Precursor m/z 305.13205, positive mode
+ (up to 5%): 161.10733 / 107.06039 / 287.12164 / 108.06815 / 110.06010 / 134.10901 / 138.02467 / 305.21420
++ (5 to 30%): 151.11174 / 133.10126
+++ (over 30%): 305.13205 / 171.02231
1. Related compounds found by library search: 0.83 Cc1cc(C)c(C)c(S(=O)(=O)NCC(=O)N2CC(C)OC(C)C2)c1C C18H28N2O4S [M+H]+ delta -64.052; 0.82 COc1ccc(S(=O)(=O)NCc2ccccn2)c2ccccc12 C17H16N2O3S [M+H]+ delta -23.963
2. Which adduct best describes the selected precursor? [M+H]+
3. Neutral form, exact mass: 304.1245
4. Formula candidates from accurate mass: C10H19F3N2O5 (+0.5 ppm), C16H20N2O2S (+0.7 ppm), C13H21FN2O3S (-3.0 ppm), C10H23Cl2FN4O (+4.9 ppm); 21 CHNOPSFCl formulas within 5 ppm
5. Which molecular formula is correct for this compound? C16H20N2O2S
6. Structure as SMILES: Cc1cc(C)c(C)c(S(=O)(=O)NCc2ccccn2)c1C
7. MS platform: Orbitrap ID-X
8. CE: 20% (normalized)
